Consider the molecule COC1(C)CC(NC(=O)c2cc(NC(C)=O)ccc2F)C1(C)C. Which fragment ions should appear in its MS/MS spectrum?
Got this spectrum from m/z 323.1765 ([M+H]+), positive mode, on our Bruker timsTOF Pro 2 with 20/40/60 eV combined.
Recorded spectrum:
+++ [above 30% of base peak]: m/z 95.0856 [C7H11+] / 180.0461 [C9H7FNO2+] / 291.1505 [C16H20FN2O2+]
++ [5-30%]: m/z 67.0543 [C5H7+] / 83.0291 / 93.0699 [C7H9+] / 110.0403 [C6H5FN+] / 127.1120 [C8H15O+] / 197.0725 [C9H10FN2O2+] / 209.0724 [C10H10FN2O2+] / 323.1764 [C17H24FN2O3+]
+ [below 5%]: m/z 77.0387 [C6H5+] / 91.0543 [C7H7+] / 111.0245 / 138.0356 [C7H5FNO+] / 152.0511 [C8H7FNO+]
CCS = 179.4
